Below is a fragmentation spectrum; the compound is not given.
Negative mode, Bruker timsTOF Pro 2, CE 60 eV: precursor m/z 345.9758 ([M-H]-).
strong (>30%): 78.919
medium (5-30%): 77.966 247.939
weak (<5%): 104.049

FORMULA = C12H14BrNO4S
RDBE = 6
SMILES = S(=O)(=O)(NC1CC(C(=O)O)C1)c1ccc(C)cc1Br
